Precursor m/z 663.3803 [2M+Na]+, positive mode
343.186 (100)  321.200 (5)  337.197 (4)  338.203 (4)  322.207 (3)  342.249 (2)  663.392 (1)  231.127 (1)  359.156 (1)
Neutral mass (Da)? 320.1961. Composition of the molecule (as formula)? C15H24N6O2. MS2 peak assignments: 343.186 C15H24N6NaO2+. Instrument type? Bruker timsTOF Pro 2. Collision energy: 20 eV. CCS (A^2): 244.4.
